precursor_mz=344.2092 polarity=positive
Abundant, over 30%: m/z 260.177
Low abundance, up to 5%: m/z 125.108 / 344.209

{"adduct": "[M+H]+", "formula": "C18H25N5O2", "fragments": "260.177 C15H22N3O+", "smiles": "Cc1noc(C(C)N2CCN(CC(=O)NCc3ccccc3)CC2)n1", "instrument": "Bruker timsTOF Pro 2", "collision_energy": "20 eV", "ccs": "191.1"}
